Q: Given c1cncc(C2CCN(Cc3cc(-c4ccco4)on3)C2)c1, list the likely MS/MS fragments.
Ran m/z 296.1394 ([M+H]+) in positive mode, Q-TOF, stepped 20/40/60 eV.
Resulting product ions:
+++ [over 30%] | 161.1078 [C10H13N2+]
++ [5 to 30%] | 92.0496 [C6H6N+] / 106.0653 [C7H8N+] / 117.0576 [C8H7N+] / 120.0805 [C8H10N+] / 130.0654 [C9H8N+] / 132.0811 [C9H10N+] / 296.1397 [C17H18N3O2+]
+ [up to 5%] | 134.0962 [C9H12N+]
